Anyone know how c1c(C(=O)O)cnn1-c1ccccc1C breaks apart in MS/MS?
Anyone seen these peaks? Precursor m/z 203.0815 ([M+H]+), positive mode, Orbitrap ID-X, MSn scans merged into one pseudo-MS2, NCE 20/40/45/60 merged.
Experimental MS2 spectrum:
203.0814 100 C11H11N2O2+
185.0710 8 C11H9N2O+
159.0916 17 C10H11N2+
158.0600 5
157.0760 5 C10H9N2+
142.0652 5 C10H8N+
132.0807 7
130.0650 15
118.0650 7
117.0572 17
115.0541 3
109.0647 3
105.0697 3
103.0541 5
95.0490 4
91.0541 42 C7H7+
90.0463 6 C7H6+
89.0385 9 C7H5+
77.0385 3 C6H5+
65.0384 16
